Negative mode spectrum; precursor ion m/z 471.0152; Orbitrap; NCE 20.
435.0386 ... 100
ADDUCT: [M+Cl]-
FORMULA: C19H21BrN2O3S
PRECURSOR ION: C19H21BrClN2O3S-
FRAGMENTS: 435.0386 C19H20BrN2O3S-
RDBE: 10
SMILES: c1c(Br)cccc1NC(=O)c1ccc(S(=O)(=O)N(C)C2CCCC2)cc1
